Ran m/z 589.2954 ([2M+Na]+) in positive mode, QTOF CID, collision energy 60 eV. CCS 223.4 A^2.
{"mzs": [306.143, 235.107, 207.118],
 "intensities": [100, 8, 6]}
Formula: C13H21N3O4
Fragments: 306.143 C13H21N3NaO4+, 235.107 C12H15N2O3+
Name: 1-(1-acetylazetidine-3-carbonyl)-2-(methoxymethyl)pyrrolidine-2-carboxamide
Smiles: COCC1(C(N)=O)CCCN1C(=O)C1CN(C(C)=O)C1
